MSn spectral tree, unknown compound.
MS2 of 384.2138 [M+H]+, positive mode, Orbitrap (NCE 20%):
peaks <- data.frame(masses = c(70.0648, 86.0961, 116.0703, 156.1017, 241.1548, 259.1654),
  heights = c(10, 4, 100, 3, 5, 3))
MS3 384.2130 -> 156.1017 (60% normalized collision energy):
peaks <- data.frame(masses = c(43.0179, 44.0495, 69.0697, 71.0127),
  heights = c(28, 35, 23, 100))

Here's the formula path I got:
C18H30N3O6+ -(C10H16N2O4)-> C8H14NO2+
formula: C18H29N3O6
smiles: C1(C(=O)NCCC)OC1C(=O)NC(C(=O)N1CCCC1C(=O)O)C(C)CC
